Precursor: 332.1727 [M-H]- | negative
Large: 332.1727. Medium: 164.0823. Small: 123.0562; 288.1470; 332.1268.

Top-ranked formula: C16H23N5O3
Formula, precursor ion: C16H22N5O3-
MS2 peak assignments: 164.0823 C8H10N3O-, 123.0562 C6H7N2O-
Putative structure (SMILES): CC1=NNC(=O)C1CCNC(=O)c1nn(C)c2c1CC(C)OC2C
MS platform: Orbitrap ID-X
Collision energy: NCE 20
